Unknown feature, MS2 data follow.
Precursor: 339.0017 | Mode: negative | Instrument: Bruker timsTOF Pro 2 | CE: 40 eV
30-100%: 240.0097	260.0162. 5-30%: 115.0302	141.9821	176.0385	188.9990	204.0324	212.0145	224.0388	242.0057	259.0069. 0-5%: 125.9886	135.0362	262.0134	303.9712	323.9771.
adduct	[M-H]-
neutral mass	340.0085
precursor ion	C14H9ClFN2O3S-
fragments	323.9771 C13H6ClFN2O3S-, 303.9712 C13H5ClN2O3S-, 260.0162 C13H7FNO2S-, 135.0362 C7H4FN2-, 115.0302 C7H3N2-
neutral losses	CH3 (a methyl radical) to 323.9771
formula	C14H10ClFN2O3S
rdbe	10
groups	methoxy; aniline nitrogen; nitrile; sulfonamide; benzene ring; aryl fluoride; aryl chloride
smiles	COc1ccc(S(=O)(=O)Nc2ccc(C#N)cc2F)cc1Cl
